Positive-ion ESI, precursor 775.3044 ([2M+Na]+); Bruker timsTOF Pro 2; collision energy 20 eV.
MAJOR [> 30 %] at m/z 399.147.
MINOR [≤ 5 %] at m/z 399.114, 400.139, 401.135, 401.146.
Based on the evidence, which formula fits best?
C18H24N4O3S
